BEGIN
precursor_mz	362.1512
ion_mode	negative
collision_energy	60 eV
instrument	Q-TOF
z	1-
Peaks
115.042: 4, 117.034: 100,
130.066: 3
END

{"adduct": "[M-H]-", "formula": "C21H21N3O3", "name": "N-{[3-(ethylcarbamoyl)phenyl]methyl}-4-methyl-2-phenyl-1,3-oxazole-5-carboxamide", "smiles": "CCNC(=O)c1cccc(CNC(=O)c2oc(-c3ccccc3)nc2C)c1"}
